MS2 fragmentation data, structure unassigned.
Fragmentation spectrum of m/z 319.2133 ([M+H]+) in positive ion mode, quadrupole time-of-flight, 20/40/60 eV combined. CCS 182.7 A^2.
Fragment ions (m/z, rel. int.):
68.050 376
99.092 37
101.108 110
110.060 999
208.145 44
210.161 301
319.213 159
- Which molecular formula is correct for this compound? C17H26N4O2
- Give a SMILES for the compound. Cc1noc(C)c1CN1CCN(Cc2c(C)noc2C)C(C)C1
